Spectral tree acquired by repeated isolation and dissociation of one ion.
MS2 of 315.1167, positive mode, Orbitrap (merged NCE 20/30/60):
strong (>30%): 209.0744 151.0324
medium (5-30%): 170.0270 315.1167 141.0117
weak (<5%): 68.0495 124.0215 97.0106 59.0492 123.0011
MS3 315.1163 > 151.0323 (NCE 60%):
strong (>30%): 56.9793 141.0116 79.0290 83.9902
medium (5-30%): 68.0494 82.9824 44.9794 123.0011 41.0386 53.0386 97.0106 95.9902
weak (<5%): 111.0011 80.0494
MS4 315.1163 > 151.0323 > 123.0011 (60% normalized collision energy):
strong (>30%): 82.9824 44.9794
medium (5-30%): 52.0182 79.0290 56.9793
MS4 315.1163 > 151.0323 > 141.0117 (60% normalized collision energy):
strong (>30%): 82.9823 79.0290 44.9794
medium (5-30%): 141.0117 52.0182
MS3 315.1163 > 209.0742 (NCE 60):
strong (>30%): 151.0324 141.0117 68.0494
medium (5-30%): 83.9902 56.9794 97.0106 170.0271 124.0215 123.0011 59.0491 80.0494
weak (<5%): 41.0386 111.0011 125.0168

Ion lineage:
C17H19N2O2S+ -(C10H12O2)-> C7H7N2S+ -(C2H4)-> C5H3N2S+
C17H19N2O2S+ -(C7H6O)-> C10H13N2OS+
State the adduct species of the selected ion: [M+H]+. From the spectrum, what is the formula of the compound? C17H18N2O2S. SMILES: c1ccc2c(c1)CN(C(=O)c1csc(C3CC3)n1)C(C)CO2.
